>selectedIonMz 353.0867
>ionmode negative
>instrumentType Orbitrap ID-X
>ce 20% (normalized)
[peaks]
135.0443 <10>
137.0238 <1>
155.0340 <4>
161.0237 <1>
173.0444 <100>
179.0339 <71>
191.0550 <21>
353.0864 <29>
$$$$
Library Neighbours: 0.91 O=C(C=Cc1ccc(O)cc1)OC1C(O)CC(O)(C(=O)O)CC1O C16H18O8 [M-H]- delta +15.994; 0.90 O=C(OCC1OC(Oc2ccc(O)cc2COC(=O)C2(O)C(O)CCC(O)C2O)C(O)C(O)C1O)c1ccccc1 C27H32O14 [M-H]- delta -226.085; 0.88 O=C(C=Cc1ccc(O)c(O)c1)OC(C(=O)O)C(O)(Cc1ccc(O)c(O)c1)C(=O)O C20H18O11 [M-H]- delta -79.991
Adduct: [M-H]-
Candidate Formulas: C12H18Cl2F2N6 (+0.5 ppm), C10H16F6N4OS (-2.6 ppm), C16H18O9 (-3.1 ppm), C18H12F2N4O2 (+3.2 ppm); 59 CHNOPSFCl formulas within 5 ppm
Formula: C16H18O9
Fragments: 191.0550 C7H11O6-, 179.0339 C9H7O4-, 173.0444 C7H9O5-, 155.0340 C7H7O4-, 135.0443 C8H7O2-
Class: Organooxygen compounds / Alcohols and polyols
Np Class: Shikimates and Phenylpropanoids; Phenylpropanoids (C6-C3)
Smiles: O=C(C=Cc1ccc(O)c(O)c1)OC1C(O)CC(O)(C(=O)O)CC1O
Name: Cryptochlorogenic acid
